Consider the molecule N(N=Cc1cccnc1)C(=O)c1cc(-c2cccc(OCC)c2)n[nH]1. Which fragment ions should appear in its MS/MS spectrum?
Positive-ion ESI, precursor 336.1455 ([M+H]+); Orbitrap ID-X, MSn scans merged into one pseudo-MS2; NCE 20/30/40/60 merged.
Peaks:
51.0229 | 8
77.0384 | 15 [C6H5+]
79.0415 | 25 [C5H5N+]
95.0490 | 11 [C6H7O+]
102.0463 | 9 [C8H6+]
103.0541 | 27 [C8H7+]
104.0493 | 7
105.0446 | 14 [C6H5N2+]
122.0710 | 33 [C6H8N3+]
131.0490 | 36
132.0443 | 18
159.0803 | 12
205.0608 | 10
215.0816 | 44 [C12H11N2O2+]
233.0921 | 100
336.1452 | 31 [C18H18N5O2+]
